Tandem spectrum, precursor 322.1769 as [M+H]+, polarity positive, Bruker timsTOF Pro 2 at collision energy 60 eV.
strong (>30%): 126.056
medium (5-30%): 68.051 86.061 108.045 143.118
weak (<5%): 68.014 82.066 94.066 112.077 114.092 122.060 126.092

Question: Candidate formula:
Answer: C16H23N3O4
Question: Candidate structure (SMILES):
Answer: Cc1cc(O)cc(=O)n1CCC(=O)N1CC2OCCN(C)C2C1
